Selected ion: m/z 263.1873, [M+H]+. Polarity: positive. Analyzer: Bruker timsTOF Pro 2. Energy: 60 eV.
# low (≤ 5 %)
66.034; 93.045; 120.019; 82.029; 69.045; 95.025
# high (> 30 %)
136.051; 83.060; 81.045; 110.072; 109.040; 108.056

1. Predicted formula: C14H22N4O
2. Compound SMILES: Cc1ncc(NC(=O)NCC2CCCCCC2)cn1
3. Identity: 1-(cycloheptylmethyl)-3-(2-methylpyrimidin-5-yl)urea
